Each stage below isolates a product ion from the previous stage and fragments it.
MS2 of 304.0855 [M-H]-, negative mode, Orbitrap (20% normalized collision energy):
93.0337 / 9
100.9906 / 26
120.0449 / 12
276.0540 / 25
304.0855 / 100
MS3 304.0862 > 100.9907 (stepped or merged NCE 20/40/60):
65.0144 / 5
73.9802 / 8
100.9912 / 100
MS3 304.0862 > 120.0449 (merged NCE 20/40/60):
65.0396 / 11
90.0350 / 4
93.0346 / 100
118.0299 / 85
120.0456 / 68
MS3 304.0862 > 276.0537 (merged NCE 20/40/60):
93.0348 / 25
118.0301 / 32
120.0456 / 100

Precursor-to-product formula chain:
C15H15ClN3O2- -(C12H13NO2)-> C3H2ClN2-
C15H15ClN3O2- -(C8H9ClN2O)-> C7H6NO-
C15H15ClN3O2- -(C2H4)-> C13H11ClN3O2-
Chemical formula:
C15H16ClN3O2
Tentative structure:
n1cc(Cl)cn1C(C)C(=O)NC1CCOc2ccccc21
